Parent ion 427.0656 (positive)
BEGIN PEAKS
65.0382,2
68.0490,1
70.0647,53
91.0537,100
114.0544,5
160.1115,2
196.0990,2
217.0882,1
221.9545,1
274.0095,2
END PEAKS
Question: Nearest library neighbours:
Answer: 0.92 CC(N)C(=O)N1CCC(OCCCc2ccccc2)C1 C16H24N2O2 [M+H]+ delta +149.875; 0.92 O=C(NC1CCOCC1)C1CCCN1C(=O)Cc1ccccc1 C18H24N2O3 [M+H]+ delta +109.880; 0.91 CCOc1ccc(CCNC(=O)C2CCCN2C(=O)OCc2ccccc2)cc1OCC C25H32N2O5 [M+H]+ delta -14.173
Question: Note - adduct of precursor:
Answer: [M+H]+
Question: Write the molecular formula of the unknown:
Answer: C21H19BrN2O3
Question: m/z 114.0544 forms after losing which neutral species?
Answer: C16H12BrNO
Question: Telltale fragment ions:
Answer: 91.0537 = benzyl/tropylium, 70.0647 = pyrrolinium (proline/pyrrolidine immonium)
Question: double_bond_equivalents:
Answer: 13
Question: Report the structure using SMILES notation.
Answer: c12ccc(Br)cc1c(C(=O)C1CCCN1C(=O)OCc1ccccc1)c[nH]2
Question: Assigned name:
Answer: benzyl 2-(5-bromo-1H-indole-3-carbonyl)pyrrolidine-1-carboxylate
Question: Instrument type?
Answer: Orbitrap ID-X
Question: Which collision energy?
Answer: NCE 60%
